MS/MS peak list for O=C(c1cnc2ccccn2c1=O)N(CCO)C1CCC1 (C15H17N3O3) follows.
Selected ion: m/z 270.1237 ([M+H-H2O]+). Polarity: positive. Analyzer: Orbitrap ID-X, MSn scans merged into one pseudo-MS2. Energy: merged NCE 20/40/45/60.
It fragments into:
m=55.0540 i=22; m=78.0338 i=28; m=96.0443 i=90; m=105.0446 i=21
m=172.0505 i=74; m=173.0346 i=30; m=216.0769 i=72; m=270.1242 i=100
